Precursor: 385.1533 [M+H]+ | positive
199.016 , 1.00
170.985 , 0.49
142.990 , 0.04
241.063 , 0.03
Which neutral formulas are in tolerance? C18H25ClN2O5 (+2.1 ppm), C16H30ClO6P (-2.2 ppm), C15H22FN6O3P (-3.9 ppm), C10H22F2N10S2 (+5.7 ppm); 112 CHNOPSFCl formulas within 10 ppm. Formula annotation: C18H25ClN2O5. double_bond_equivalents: 7. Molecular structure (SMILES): CCCOc1c(Cl)cc(C(=O)N2CCCC(O)(C(N)=O)C2)cc1OCC. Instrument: Bruker timsTOF Pro 2. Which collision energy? 40 eV. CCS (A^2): 196.2.
